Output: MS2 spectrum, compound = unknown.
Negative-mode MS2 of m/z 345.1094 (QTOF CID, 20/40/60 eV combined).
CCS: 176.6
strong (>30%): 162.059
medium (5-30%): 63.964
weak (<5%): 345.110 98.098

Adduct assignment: [M-H]-. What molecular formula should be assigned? C15H20F2N2O3S. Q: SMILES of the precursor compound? Cc1cc(F)c(CNC(=O)N2CCS(=O)(=O)CCC2C)c(F)c1.
